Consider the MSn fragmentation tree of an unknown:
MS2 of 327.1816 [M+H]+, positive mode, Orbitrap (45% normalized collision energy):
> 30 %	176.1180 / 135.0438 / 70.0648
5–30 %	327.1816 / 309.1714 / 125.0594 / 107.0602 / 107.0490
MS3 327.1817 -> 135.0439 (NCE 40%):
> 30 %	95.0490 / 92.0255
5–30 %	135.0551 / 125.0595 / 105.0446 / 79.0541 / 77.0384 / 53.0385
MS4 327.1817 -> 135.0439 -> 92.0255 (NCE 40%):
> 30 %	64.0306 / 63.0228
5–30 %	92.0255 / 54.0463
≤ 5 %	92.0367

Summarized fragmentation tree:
C18H23N4O2+ -(C10H16N4)-> C8H7O2+ -(C2H3O)-> C6H4O+
Formula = C18H22N4O2
Smiles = COc1cccc(C(=O)NCc2nc(C)cc(N3CCCC3)n2)c1
